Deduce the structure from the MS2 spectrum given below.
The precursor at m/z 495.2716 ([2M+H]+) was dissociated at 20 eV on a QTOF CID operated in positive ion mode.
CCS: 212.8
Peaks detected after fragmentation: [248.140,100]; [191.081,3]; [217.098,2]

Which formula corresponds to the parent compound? C13H17N3O2
Which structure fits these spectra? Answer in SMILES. C=CCNC(=O)NCc1ccc(C(=O)NC)cc1
